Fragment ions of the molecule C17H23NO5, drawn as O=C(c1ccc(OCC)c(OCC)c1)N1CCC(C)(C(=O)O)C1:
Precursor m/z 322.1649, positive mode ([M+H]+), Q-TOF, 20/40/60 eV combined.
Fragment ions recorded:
[{81.0343, 6}(C5H5O+) {84.0815, 3}(C5H10N+) {109.0291, 16}(C6H5O2+) {128.0713, 3}(C6H10NO2+) {137.0244, 51}(C7H5O3+) {165.0556, 45}(C9H9O3+) {193.0869, 100}(C11H13O3+) {276.1597, 3}(C16H22NO3+) {322.1653, 40}(C17H24NO5+)]
CCS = 179.7
